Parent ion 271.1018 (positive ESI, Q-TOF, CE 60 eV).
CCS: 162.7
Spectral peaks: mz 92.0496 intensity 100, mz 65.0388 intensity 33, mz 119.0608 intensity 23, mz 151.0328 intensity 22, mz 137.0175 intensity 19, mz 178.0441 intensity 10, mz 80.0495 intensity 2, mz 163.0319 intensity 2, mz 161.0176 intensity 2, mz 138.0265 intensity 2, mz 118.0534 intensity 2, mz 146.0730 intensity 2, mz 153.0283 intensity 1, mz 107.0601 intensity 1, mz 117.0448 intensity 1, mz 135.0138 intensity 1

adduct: [M+H]+
formula: C14H14N4S
smiles: Cc1sc2ncnc(NCc3cccnc3)c2c1C
